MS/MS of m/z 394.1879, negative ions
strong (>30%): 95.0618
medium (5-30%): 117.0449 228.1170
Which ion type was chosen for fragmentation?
[M+HCOO]-
Molecular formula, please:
C20H23N5O
Fragment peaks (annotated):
117.0449 C7H5N2-, 95.0618 C5H7N2-
Q: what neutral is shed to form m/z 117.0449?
C14H19N3O3
Total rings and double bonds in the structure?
12
Can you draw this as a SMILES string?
Cc1cc(C)n(Cc2cccc(C(=O)NC3CCc4[nH]ncc4C3)c2)n1
Which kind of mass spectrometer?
Bruker timsTOF Pro 2
Which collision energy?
60 eV
CCS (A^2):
199.2
